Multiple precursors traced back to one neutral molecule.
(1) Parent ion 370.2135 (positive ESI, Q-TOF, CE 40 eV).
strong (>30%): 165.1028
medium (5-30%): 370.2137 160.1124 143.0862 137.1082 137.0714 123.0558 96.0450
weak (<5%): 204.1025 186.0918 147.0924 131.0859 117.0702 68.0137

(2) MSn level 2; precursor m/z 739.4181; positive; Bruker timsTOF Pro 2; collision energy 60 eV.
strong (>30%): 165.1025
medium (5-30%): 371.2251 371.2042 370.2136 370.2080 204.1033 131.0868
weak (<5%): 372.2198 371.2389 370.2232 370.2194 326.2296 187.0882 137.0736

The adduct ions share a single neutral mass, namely 369.2062 from 370.2135 as [M+H]+; 369.2054 from 739.4181 as [2M+H]+.
1. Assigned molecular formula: C21H27N3O3
2. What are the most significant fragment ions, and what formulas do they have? from the [2M+H]+ precursor, 370.2136 C21H28N3O3+, 204.1033 C12H14NO2+, 187.0882 C11H11N2O+, 165.1025 C9H13N2O+, 131.0868 C10H11+
3. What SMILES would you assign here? c1ccccc1C1(C(=O)O)CCN(C(=O)c2cn(CC)nc2C(C)C)CC1
4. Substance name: 1-[1-ethyl-3-(propan-2-yl)-1H-pyrazole-4-carbonyl]-4-phenylpiperidine-4-carboxylic acid
